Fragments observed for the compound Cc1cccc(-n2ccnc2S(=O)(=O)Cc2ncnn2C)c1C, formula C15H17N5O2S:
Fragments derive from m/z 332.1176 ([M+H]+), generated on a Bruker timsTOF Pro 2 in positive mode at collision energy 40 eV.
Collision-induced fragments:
96.056|100 [C4H6N3+] 173.108|83 [C11H13N2+] 144.081|46 203.065|36 [C11H11N2S+] 268.157|27 189.049|25 [C10H9N2S+] 131.074|25 171.092|25 [C11H11N2+] 130.066|16 185.108|14 201.049|11 [C11H9N2S+] 170.084|10 [C11H10N2+] 221.075|9 [C11H13N2OS+] 112.051|8 213.116|8 160.076|6
CCS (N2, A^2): 172.8
